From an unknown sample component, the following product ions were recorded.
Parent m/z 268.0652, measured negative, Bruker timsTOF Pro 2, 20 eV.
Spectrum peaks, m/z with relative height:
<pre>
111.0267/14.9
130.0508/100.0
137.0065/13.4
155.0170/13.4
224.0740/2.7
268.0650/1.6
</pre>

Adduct [M-H]- -> M = 268.0652 + 1.0073 = 269.0725 Da
Candidates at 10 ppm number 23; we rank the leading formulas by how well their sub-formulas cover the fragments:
C12H15NO4S +1.1 ppm, 88%
C9H16FNO5S -3.1 ppm, 79%
C9H13F2NO6 +5.1 ppm, 71%
C7H10F3N5O3 -4.1 ppm, 69%
C8H15NO9 -8.2 ppm, 69%
Taking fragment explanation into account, C12H15NO4S ranks highest (+1.1 ppm; RDBE 6).
Peak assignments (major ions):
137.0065 C7H5OS-, loss of C5H9NO3
130.0508 C5H8NO3-, loss of C7H6OS
111.0267 C6H7S-, loss of C6H7NO4
So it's Cc1ccc(CC(=O)N2CCOCC2C(=O)O)s1, which fits C12H15NO4S.
